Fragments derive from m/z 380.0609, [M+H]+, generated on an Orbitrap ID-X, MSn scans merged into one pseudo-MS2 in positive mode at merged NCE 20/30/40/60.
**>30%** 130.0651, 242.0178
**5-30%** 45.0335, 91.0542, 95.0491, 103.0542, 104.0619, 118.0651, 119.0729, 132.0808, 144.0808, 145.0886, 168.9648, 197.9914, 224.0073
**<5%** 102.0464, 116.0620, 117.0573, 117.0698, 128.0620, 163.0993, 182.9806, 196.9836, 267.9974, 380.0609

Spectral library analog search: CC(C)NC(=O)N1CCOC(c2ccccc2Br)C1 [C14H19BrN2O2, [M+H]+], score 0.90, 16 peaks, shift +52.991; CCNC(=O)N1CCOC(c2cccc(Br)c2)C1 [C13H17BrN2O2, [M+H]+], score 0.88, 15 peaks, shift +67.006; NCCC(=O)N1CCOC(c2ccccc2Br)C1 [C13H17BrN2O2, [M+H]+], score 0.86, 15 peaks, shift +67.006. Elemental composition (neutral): C16H18BrN3O3. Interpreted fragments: 242.0178 C10H13BrNO+, 224.0073 C10H11BrN+, 144.0808 C10H10N+, 130.0651 C9H8N+, 104.0619 C8H8+. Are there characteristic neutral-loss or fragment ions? 91.0542 = benzyl/tropylium. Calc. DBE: 9. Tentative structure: Cc1cc(CNC(=O)N2CCOC(c3ccccc3Br)C2)on1.
